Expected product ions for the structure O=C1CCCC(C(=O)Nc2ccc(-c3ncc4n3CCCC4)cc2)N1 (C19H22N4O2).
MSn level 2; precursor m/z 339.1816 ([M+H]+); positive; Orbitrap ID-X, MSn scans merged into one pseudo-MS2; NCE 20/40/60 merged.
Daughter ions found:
# ProductMz|Intensity|Annotation
55.0179|11|C3H3O+
79.0542|12|C6H7+
96.0808|8|
98.0601|8|C5H8NO+
118.0651|11|C8H8N+
119.0603|11|C7H7N2+
145.0760|9|C9H9N2+
172.0869|36|C10H10N3+
185.1074|9|C12H13N2+
186.1152|13|C12H14N2+
198.0662|7|C11H8N3O+
213.1263|54|
214.1340|100|C13H16N3+
240.1133|33|C14H14N3O+
240.1495|14|C15H18N3+
339.1814|72|C19H23N4O2+
